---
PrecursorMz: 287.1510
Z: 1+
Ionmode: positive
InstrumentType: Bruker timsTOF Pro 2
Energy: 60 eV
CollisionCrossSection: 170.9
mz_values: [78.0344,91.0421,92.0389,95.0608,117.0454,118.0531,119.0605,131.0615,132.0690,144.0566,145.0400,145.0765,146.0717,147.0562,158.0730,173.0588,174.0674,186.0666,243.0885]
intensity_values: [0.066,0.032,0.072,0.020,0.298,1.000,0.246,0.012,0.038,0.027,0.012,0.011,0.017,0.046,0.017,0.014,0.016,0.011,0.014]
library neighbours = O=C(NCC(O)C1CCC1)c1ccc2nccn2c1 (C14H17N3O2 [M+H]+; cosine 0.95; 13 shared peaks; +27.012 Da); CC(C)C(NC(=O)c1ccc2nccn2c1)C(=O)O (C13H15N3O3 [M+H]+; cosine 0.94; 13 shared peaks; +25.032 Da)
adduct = [M+H]+
neutral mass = 286.1430
formula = C15H18N4O2
fragments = 119.0605 C7H7N2+, 118.0531 C7H6N2+, 117.0454 C7H5N2+, 92.0389 C5H4N2+, 78.0344 C5H4N+
rdbe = 9
smiles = CCCC1C(=O)NCCN1C(=O)c1ccc2nccn2c1
